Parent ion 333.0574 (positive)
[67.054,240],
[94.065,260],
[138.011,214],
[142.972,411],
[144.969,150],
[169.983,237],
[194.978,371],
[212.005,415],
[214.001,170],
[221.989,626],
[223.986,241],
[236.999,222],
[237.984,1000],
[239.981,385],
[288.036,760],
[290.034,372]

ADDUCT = [M+H]+
FORMULA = C15H13ClN4OS
PRECURSOR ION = C15H14ClN4OS+
FRAGMENTS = 288.036 C14H11ClN3S+; 237.984 C9H5ClN3OS+; 221.989 C9H5ClN3S+
RDBE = 11
SMILES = N#CC1(C(=O)Nc2nsc(-c3ccccc3Cl)n2)CCCC1
INSTRUMENT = Bruker timsTOF Pro 2
COLLISION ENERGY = 40 eV
CCS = 176.8
